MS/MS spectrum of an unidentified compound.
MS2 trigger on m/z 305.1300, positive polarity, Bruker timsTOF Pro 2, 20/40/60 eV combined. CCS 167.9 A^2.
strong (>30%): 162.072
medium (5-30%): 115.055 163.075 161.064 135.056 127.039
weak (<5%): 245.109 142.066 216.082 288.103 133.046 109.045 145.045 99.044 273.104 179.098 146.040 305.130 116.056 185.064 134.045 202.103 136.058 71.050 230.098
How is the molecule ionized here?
[M+H]+
Top-ranked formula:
C16H17FN2O3
Give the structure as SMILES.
COC(=O)C1CC1C(=O)NCCc1c[nH]c2ccc(F)cc12
